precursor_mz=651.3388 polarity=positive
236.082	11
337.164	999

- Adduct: [2M+Na]+
- Theoretical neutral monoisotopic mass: 314.1743
- Identify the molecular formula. C17H22N4O2
- SMILES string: O=C(NCCc1ccn(-c2ccccc2)n1)N1CCCC(O)C1
- Which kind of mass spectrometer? Bruker timsTOF Pro 2
- CE: 40 eV
- Collision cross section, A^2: 235.7
